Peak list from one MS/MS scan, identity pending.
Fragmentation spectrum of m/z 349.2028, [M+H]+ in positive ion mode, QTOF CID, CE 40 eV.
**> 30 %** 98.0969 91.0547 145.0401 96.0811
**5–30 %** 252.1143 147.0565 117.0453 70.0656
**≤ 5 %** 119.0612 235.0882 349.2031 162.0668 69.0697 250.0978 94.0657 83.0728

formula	C21H24N4O
smiles	CN1CCC(N(Cc2ccccc2)C(=O)c2ccc3nccn3c2)CC1
name	N-benzyl-N-(1-methylpiperidin-4-yl)imidazo[1,2-a]pyridine-6-carboxamide
